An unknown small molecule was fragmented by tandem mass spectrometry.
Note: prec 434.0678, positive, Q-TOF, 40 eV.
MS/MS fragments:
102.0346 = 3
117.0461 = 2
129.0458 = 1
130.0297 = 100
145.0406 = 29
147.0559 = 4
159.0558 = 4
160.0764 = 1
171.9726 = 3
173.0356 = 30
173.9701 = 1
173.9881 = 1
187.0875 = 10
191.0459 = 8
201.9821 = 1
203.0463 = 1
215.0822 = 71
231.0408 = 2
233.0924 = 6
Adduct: [M+H]+
Neutral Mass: 433.0596
Formula: C20H17Cl2N3O4
Groups: ester, amide, benzene ring, aryl chloride
Smiles: CCCn1nc(C(=O)OCC(=O)Nc2c(Cl)cccc2Cl)c2ccccc2c1=O
